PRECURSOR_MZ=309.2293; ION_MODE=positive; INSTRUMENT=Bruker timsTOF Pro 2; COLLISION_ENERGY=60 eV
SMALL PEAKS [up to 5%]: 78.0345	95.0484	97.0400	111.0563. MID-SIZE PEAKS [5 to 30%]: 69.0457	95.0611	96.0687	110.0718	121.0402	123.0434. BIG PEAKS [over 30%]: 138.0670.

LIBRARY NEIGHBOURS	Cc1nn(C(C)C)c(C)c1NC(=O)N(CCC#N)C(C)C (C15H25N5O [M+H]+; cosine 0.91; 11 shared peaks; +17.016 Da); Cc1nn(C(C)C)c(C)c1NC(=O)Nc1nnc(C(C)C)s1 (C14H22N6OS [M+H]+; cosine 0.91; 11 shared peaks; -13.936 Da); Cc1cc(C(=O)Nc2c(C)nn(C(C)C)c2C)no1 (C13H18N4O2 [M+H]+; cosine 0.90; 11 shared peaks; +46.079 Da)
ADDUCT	[M+H]+
FORMULA	C16H28N4O2
PRECURSOR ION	C16H29N4O2+
FRAGMENTS	138.0670 C6H8N3O+, 123.0434 C7H7O2+, 121.0402 C6H5N2O+, 96.0687 C5H8N2+, 95.0611 C5H7N2+
GROUPS	alcohol, urea, piperidine, pyrazole
SMILES	Cc1nn(C(C)C)c(C)c1NC(=O)N1CCC(C(C)O)CC1
